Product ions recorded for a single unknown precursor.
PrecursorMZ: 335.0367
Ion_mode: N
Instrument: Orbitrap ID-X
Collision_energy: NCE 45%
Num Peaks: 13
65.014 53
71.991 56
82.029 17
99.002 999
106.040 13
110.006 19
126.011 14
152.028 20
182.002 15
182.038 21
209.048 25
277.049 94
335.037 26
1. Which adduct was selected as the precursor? [M-H]-
2. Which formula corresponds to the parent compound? C14H13ClN4O2S
3. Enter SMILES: O=C(CN1CCN(c2cccc(Cl)c2)C1=O)Nc1nccs1
